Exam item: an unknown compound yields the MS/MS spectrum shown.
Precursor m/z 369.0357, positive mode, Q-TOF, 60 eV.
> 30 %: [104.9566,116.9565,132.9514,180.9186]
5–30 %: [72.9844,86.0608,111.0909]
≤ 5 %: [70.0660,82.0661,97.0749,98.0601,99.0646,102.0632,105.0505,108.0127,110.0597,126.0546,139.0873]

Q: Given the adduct [M+H]+, what is the neutral mass? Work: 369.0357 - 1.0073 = 368.0284 Da.
Filtering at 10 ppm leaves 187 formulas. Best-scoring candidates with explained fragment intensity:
C8H16ClF2N4O4PS -0.6 ppm, 99%
C9H16Cl2F2N4O3S -1.1 ppm, 99%
C9H14FN6O3PS2 -1.7 ppm, 100%
C12H17ClN2O5S2 +4.6 ppm, 98%
Parsimony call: C12H17ClN2O5S2 (+4.6 ppm, RDBE 5) beats C9H14FN6O3PS2, which covers the fragments equally but needs more heteroatom kinds.
Diagnostic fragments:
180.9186 C4H2ClO2S2+, loss of C8H16N2O3
139.0873 C7H11N2O+, loss of C5H7ClO4S2
116.9565 C4H2ClS+, loss of C8H16N2O5S
111.0909 C6H11N2+, loss of C6H7ClO5S2
86.0608 C4H8NO+, loss of C8H10ClNO4S2
Best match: methyl 4-[2-(N-methyl-5-chlorothiophene-2-sulfonamido)acetamido]butanoate (C12H17ClN2O5S2), SMILES COC(=O)CCCNC(=O)CN(C)S(=O)(=O)c1ccc(Cl)s1
Isomers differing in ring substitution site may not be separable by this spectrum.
